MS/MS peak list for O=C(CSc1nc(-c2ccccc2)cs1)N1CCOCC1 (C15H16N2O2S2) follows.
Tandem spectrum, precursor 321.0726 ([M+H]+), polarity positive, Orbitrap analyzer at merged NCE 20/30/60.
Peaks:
(58.9949, 8%)
(86.0599, 3%)
(88.0755, 4%)
(100.0756, 13%)
(102.9670, 30%)
(134.0185, 3%)
(147.0263, 4%)
(162.0371, 6%)
(203.9938, 6%)
(206.0093, 26%)
(234.0041, 100%)
(321.0727, 18%)
